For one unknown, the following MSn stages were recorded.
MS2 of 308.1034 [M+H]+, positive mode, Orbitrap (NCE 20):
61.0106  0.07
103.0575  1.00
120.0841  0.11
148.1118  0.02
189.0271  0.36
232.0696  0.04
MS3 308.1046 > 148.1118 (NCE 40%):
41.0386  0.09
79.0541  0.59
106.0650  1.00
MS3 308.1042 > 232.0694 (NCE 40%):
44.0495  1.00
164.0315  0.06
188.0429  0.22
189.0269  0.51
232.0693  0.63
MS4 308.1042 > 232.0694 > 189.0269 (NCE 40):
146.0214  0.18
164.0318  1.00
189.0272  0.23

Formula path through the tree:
C12H17F3N3OS+ -(C3H8S)-> C9H9F3N3O+ -(C2H5N)-> C7H4F3N2O+
From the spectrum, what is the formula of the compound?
C12H16F3N3OS
Compound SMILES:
CC(C)SCCNC(=O)Nc1cc(C(F)(F)F)ccn1
